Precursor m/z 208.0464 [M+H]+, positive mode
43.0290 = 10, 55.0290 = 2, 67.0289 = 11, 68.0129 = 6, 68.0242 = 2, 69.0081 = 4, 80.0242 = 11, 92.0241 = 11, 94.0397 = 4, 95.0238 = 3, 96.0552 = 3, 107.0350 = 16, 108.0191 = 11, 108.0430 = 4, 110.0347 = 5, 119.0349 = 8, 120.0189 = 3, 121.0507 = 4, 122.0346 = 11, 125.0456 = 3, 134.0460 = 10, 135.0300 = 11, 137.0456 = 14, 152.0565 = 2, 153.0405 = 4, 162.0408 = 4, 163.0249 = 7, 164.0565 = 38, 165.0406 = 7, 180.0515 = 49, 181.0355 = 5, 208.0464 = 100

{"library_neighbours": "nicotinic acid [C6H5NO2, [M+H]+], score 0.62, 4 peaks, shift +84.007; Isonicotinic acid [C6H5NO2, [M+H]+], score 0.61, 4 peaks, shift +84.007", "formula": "C7H5N5O3", "class": "Organoheterocyclic compounds > Pteridines and derivatives", "np_class": "Alkaloids; Pseudoalkaloids; pteridine alkaloids", "smiles": "Nc1nc(=O)c2nc(C(=O)O)cnc2[nH]1", "name": "pterin-6-carboxylic acid", "reported_from": "Capsicum annuum", "instrument": "Orbitrap ID-X, MSn scans merged into one pseudo-MS2", "collision_energy": "NCE 20/40/45/60 merged"}
